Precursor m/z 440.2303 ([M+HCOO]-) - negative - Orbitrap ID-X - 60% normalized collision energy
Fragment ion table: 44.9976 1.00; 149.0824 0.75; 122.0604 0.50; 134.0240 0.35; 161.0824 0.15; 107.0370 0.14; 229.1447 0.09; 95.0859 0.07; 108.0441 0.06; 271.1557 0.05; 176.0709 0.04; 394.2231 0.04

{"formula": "C22H29N5O2", "smiles": "COc1cccc(NC(=O)CCC2CCN(c3cc(NC4CC4)ncn3)CC2)c1", "name": "3-{1-[6-(cyclopropylamino)pyrimidin-4-yl]piperidin-4-yl}-N-(3-methoxyphenyl)propanamide"}
